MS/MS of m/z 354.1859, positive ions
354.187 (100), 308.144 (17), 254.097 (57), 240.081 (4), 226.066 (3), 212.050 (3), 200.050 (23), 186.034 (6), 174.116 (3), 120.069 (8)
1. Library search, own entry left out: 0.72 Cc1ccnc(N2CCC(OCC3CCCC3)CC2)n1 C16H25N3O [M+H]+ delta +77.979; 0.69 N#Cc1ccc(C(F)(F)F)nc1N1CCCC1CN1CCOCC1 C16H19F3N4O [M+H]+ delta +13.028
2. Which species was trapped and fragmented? [M+H]+
3. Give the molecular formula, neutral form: C17H27N3O3S
4. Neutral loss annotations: C2H6O (ethanol) to 308.144
5. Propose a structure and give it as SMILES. CCOCC1CCCN(c2ccc(S(=O)(=O)NCC3CC3)cn2)C1
6. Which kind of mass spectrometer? Bruker timsTOF Pro 2
7. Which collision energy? stepped 20/40/60 eV
